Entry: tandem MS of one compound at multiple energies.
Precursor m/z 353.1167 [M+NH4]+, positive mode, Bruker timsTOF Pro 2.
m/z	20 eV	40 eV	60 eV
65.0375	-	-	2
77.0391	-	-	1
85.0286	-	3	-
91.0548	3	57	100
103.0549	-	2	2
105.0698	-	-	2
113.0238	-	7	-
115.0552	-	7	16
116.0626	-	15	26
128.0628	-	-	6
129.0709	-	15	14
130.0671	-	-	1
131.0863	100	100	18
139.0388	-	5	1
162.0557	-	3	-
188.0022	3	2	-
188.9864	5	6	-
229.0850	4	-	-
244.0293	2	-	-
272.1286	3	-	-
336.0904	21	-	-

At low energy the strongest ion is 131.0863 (C10H11+), but at high energy 91.0548 (C7H7+) outgrows it.
{"fragments": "336.0904 C16H18NO5S+, 131.0863 C10H11+, 129.0709 C10H9+, 116.0626 C9H8+, 115.0552 C9H7+, 91.0548 C7H7+", "formula": "C16H17NO5S", "smiles": "Cc1ccccc1C1(NS(=O)(=O)c2cc(C)c(C(=O)O)o2)CC1"}
